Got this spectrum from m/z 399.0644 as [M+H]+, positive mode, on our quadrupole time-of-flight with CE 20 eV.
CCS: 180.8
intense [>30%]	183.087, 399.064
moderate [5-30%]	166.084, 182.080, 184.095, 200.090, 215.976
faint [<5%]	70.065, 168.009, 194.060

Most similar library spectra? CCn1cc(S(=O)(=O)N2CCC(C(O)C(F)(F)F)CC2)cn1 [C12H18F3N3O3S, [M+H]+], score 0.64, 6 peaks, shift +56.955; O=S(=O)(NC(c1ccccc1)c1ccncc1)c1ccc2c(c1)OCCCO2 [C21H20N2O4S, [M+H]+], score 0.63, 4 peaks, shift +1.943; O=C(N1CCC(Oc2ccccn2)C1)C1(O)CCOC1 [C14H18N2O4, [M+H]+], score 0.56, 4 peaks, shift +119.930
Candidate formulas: C14H14F4N2O5S (+2.9 ppm), C12H17ClFN4O6P (+3.3 ppm), C18H4F2N10 (-4.3 ppm), C11H19ClN6O4S2 (-6.7 ppm), C14H14N4O8S (+9.8 ppm); 241 CHNOPSFCl formulas within 10 ppm
Q: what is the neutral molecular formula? C14H14F4N2O5S
Which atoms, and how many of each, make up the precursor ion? C14H15F4N2O5S+
Peak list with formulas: 215.976 C7H3FNO4S+; 184.095 C7H13F3NO+; 183.087 C7H12F3NO+; 166.084 C7H11F3N+
List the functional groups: sulfonamide; benzene ring; morpholine; trifluoromethyl; aryl fluoride
Canonical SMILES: CC1CN(S(=O)(=O)c2cc3oc(=O)[nH]c3cc2F)CC(CC(F)(F)F)O1
Assigned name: 5-fluoro-6-{[2-methyl-6-(2,2,2-trifluoroethyl)morpholin-4-yl]sulfonyl}-2,3-dihydro-1,3-benzoxazol-2-one
